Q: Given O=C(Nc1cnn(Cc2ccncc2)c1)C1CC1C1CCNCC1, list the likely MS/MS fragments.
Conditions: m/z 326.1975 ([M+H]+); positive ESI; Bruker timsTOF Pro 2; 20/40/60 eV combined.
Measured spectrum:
326.198; 100 | 152.107; 33 | 297.171; 22 | 175.098; 17 | 92.049; 11 | 93.057; 10 | 80.049; 8 | 173.082; 7 | 158.071; 7 | 108.081; 7 | 110.097; 6 | 96.056; 6 | 308.187; 5 | 84.044; 5 | 95.086; 4 | 82.065; 4
CCS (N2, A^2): 174.8
